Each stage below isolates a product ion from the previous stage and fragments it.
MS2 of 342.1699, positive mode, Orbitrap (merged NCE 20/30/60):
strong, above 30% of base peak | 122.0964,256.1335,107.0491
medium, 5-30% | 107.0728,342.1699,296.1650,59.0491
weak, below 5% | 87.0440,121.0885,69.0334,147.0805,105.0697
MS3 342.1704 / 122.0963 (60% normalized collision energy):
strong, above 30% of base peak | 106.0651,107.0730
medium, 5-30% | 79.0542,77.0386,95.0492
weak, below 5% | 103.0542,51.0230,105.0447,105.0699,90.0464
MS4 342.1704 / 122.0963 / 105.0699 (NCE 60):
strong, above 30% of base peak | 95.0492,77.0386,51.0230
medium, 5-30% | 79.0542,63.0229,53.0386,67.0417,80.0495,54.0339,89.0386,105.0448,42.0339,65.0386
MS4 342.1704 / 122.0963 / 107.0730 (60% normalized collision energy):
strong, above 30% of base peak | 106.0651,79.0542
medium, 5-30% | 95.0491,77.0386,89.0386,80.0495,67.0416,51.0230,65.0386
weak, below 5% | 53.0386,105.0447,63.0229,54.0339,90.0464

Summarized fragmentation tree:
C20H24NO4+, minus C12H12O4 gives C8H12N+, minus H3N gives C8H9+
C20H24NO4+, minus C12H12O4 gives C8H12N+, minus CH3 gives C7H9N+
Name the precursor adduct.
[M+H]+
What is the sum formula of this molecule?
C20H23NO4
Structure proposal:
Cc1cc(C)cc(NC(=O)Cc2ccc(OC(C)(C)C(=O)O)cc2)c1
Record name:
Efaproxiral
